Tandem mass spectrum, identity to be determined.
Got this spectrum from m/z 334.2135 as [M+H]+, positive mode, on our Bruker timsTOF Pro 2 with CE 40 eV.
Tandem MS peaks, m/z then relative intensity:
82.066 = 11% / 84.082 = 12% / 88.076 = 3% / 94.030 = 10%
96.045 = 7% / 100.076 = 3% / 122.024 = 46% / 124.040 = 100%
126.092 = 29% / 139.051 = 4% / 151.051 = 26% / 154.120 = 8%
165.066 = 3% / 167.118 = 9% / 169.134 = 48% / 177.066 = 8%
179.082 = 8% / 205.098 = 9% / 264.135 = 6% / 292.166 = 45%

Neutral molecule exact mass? 333.2052. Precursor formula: C18H28N3O3+. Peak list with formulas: 169.134 C9H17N2O+, 124.040 C6H6NO2+, 122.024 C6H4NO2+. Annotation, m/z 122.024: C6H4NO2+. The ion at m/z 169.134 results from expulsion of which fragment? C9H11NO2. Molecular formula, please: C18H27N3O3. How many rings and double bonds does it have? 7. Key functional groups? amide; tertiary amine; pyridine; morpholine; pyrrolidine. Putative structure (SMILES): CC(C)Oc1cncc(C(=O)N2CCC(N3CCOCC3)C2C)c1.
